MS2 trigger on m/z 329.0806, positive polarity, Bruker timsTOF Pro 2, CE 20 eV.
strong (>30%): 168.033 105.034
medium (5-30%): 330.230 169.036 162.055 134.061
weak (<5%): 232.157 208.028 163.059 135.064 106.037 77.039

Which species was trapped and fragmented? [M+H]+
Determine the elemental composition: C16H13ClN4O2
Putative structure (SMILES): O=C(CNC(=O)c1ccccc1)Nc1n[nH]c2c(Cl)cccc12
